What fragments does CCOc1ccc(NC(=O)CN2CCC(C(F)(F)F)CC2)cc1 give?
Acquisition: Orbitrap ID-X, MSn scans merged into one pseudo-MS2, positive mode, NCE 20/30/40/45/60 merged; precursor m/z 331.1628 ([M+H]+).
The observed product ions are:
**large, above 30% of base peak** 166.0838 [C7H11F3N+]
**medium, 5-30%** 51.0041 [CHF2+]	51.0229 [C4H3+]	77.0196 [C3H3F2+]	77.0385 [C6H5+]	83.0291 [C5H4F+]	97.0447 [C6H6F+]	103.0353 [C5H5F2+]	331.1619 [C16H22F3N2O2+]
**small, below 5%** 42.0338 [C2H4N+]	44.0495 [C2H6N+]	53.0385 [C4H5+]	57.0135 [C3H2F+]	59.0291 [C3H4F+]	70.0650 [C4H8N+]	75.0228 [C6H3+]	79.0541 [C6H7+]	82.0650 [C5H8N+]	95.0491 [C6H7O+]	96.0807 [C6H10N+]
